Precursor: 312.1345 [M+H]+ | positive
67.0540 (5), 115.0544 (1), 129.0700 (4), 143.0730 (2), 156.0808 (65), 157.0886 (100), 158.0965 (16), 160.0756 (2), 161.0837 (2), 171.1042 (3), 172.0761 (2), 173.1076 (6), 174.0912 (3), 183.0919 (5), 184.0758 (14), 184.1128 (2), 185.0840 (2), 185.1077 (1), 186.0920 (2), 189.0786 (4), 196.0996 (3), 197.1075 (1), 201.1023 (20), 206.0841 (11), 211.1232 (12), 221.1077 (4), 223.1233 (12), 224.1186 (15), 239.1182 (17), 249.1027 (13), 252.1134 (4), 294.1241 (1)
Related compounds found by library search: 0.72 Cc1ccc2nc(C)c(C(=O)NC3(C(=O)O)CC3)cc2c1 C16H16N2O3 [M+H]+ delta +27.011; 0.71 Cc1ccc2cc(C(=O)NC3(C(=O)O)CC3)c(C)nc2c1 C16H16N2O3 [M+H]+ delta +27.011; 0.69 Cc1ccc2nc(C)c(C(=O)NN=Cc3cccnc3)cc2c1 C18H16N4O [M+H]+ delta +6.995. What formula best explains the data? C17H17N3O3. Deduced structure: Cc1ccc2nc(C)cc(C(=O)NC3CCC(=O)NC3=O)c2c1. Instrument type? Orbitrap ID-X. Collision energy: NCE 60.
